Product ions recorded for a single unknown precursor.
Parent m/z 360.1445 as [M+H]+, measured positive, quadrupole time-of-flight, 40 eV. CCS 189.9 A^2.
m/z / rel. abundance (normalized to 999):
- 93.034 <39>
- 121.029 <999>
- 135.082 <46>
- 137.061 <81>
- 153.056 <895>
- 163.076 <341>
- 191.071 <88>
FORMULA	C19H21NO6
GROUPS	ester; amide; methoxy; benzene ring; furan
SMILES	o1c(CNC(=O)C2COc3cc(OC)ccc3C2)cc(C(=O)OC)c1C
